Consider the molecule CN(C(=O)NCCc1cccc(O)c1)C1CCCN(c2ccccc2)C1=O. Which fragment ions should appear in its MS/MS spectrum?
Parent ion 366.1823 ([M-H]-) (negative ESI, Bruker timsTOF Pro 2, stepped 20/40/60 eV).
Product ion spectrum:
366.1830 100
231.0786 20
216.1034 17
246.1255 15
92.0510 11
107.0506 9
309.1624 8
111.0198 8
